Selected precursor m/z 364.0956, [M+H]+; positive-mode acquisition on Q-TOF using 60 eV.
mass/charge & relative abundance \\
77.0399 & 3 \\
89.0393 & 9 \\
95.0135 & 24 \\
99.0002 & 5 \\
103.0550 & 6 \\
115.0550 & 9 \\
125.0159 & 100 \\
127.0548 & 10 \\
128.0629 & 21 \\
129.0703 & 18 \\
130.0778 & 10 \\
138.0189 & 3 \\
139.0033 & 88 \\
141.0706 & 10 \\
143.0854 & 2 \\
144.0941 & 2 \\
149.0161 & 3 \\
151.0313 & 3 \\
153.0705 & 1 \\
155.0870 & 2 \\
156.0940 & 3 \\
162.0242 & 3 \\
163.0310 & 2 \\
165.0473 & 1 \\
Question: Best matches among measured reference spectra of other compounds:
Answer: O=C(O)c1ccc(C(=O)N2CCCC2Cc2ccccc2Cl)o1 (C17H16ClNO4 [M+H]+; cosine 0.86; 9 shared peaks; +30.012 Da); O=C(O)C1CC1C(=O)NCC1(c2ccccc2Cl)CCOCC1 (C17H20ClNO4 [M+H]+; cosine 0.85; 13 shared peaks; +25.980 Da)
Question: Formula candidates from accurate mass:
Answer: C18H18ClNO5 (+2.7 ppm), C18H19Cl2N3O (-6.0 ppm), C9H17ClF3N7OS (+7.5 ppm), C15H17F3NO4P (+9.9 ppm); 110 CHNOPSFCl formulas within 10 ppm
Question: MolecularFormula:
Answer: C18H18ClNO5
Question: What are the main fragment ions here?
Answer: 141.0706 C11H9+, 139.0033 C6H3O4+, 130.0778 C10H10+, 129.0703 C10H9+, 128.0629 C10H8+, 127.0548 C10H7+, 125.0159 C7H6Cl+, 95.0135 C5H3O2+
Question: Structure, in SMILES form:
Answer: O=C(O)c1ccc(C(=O)NCC2(c3ccccc3Cl)CCOCC2)o1
